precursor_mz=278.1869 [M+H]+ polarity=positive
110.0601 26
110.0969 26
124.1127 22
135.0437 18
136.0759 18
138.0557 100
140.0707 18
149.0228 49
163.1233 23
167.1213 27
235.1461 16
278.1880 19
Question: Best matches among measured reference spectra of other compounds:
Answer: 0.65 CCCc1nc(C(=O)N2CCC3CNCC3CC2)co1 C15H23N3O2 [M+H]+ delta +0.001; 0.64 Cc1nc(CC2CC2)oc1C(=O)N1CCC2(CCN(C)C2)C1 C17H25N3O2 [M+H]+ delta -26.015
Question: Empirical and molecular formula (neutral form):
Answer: C15H23N3O2
Question: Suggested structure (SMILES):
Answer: o1cc(C(=O)N2CCCC3CN(C)CC32)nc1CCC
Question: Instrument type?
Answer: Bruker timsTOF Pro 2
Question: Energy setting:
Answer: 40 eV
Question: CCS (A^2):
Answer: 167.4
